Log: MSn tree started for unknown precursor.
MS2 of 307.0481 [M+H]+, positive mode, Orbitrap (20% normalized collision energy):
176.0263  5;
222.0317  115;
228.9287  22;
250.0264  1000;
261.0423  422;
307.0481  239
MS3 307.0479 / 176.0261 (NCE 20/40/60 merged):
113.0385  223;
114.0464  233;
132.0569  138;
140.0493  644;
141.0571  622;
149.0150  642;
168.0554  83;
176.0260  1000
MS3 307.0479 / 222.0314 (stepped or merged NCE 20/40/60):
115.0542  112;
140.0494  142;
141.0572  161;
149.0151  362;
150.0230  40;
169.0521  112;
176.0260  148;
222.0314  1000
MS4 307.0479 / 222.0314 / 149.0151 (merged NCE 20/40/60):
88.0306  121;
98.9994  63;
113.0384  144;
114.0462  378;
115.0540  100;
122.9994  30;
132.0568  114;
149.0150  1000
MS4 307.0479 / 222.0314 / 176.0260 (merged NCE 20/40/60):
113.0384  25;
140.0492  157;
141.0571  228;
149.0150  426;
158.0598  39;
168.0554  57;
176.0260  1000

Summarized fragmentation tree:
C14H12ClN2O4+, minus C4H5NO4 gives C10H7ClN+
Formula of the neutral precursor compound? C14H11ClN2O4
Class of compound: Amino acids, peptides, and analogues
Deduced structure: O=C(O)CNC(=O)c1ncc(-c2cccc(Cl)c2)cc1O
Structure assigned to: Vadadustat
